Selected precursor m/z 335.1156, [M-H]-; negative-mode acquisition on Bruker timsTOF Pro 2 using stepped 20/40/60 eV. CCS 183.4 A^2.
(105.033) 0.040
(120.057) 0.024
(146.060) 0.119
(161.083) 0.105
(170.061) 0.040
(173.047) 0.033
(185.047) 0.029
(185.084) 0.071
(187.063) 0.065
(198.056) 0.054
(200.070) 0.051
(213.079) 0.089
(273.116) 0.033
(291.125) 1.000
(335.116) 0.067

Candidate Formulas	C18H16N4O3 (+1.9 ppm), C10H17F5N4O3 (+2.4 ppm), C10H20N6O5S (+3.8 ppm), C16H13FN8 (-5.5 ppm), C16H26Cl2O3 (-9.0 ppm); 68 CHNOPSFCl formulas within 10 ppm
Formula	C18H16N4O3
Neutral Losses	CO2 (carbon dioxide) to 291.125
Groups	lactone, amide, benzene ring, pyridine, pyrazole
Smiles	O1C(=O)c2ccccc2CC1C(=O)Nc1cnc2c(c1)c(C)nn2C
